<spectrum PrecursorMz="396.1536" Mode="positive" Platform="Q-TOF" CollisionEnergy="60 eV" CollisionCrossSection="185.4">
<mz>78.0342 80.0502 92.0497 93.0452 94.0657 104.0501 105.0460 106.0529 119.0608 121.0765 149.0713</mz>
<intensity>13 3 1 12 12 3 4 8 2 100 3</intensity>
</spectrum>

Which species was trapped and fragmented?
[M+H]+
Formulas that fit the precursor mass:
C19H20F3N3O3 (+1.6 ppm), C17H31ClNO3PS (+3.1 ppm), C16H27ClFN3O3S (+4.4 ppm), C14H29ClF3N3S2 (+5.0 ppm), C11H22FN9O4S (-9.2 ppm); 127 CHNOPSFCl formulas within 10 ppm
Proposed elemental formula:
C19H20F3N3O3
Which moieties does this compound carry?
amide, benzene ring, pyridine, morpholine, trifluoromethyl
Proposed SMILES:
CN(C)c1cccnc1C(=O)N1CCOC(c2cccc(OC(F)(F)F)c2)C1
Which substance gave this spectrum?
N,N-dimethyl-2-{2-[3-(trifluoromethoxy)phenyl]morpholine-4-carbonyl}pyridin-3-amine
